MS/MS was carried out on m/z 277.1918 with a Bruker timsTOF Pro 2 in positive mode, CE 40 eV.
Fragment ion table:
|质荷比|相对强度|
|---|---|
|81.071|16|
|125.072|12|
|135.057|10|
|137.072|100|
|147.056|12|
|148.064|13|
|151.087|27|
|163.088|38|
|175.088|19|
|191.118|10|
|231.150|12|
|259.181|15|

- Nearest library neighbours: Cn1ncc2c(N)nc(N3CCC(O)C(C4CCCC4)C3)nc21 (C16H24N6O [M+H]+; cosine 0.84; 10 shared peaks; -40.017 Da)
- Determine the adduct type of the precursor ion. [M+H]+
- Formula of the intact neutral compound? C16H24N2O2
- Ion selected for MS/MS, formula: C16H25N2O2+
- 2D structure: COc1cccnc1N1CCC(O)C(C2CCCC2)C1
